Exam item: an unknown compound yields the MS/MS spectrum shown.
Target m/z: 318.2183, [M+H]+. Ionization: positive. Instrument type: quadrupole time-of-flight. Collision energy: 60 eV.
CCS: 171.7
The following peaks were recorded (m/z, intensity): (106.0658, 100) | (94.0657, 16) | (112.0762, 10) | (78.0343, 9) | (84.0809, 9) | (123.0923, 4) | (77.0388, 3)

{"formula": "C18H27N3O2", "name": "1-(2,2-dimethylpropanoyl)-N-[2-(pyridin-2-yl)ethyl]piperidine-4-carboxamide", "smiles": "CC(C)(C)C(=O)N1CCC(C(=O)NCCc2ccccn2)CC1"}
